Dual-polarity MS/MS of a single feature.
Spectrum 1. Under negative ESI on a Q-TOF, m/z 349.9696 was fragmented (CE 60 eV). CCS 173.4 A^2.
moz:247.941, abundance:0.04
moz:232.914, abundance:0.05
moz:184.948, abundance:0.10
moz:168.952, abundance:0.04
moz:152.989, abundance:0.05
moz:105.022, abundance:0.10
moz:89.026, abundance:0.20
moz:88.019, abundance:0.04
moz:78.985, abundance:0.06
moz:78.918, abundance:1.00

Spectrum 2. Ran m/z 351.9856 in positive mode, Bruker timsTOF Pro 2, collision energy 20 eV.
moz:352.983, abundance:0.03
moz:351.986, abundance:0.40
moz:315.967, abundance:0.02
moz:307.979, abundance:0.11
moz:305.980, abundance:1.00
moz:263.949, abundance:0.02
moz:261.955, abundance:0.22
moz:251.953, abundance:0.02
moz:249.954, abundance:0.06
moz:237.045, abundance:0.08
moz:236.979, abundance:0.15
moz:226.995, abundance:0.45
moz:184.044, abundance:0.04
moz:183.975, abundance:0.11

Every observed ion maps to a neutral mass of 350.9769 from 349.9696 as [M-H]-, 350.9783 from 351.9856 as [M+H]+.
FORMULA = C11H14BrNO5S
FRAGMENTS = from the [M+H]+ precursor, 305.980 C10H13BrNO3S+; 261.955 C8H9BrNO2S+; 249.954 C7H9BrNO2S+; 237.045 C11H11NO3S+; 183.975 C7H7BrN+
SMILES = CC(O)(CNc1c(Br)cccc1S(C)(=O)=O)C(=O)O
